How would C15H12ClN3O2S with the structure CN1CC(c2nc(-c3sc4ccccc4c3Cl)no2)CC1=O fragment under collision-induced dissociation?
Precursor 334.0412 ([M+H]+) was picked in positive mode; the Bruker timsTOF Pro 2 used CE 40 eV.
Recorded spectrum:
70.0656; 66 [C4H8N+]
98.0606; 1000 [C5H8NO+]
126.0559; 28
174.0253; 21 [C9H6N2S+]
181.9833; 43
208.9936; 52 [C9H6ClN2S+]
